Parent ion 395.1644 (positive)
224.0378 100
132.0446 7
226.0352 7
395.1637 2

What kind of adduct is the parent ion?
[M+H]+
Suggest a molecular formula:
C19H26N2O5S
Peak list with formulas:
224.0378 C10H10NO3S+, 132.0446 C8H6NO+
Structure, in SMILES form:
CC1CN(C(=O)c2ccc(N3CCCS3(=O)=O)cc2)CC2(CCOCC2)O1
Which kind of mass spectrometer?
Bruker timsTOF Pro 2
Energy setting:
40 eV
CCS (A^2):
199.0
